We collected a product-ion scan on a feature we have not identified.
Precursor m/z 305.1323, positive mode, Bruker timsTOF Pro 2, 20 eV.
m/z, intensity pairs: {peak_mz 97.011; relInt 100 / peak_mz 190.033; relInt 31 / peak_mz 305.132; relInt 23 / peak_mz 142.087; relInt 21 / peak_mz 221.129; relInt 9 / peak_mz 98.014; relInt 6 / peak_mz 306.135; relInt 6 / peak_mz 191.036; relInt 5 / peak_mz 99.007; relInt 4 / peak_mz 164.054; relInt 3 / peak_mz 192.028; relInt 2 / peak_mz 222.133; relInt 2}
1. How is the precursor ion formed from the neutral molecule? [M+H]+
2. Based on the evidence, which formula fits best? C16H20N2O2S
3. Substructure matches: amide; morpholine; thiophene
4. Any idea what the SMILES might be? CC1(C)CN(C(=O)c2cccn2Cc2cccs2)CCO1
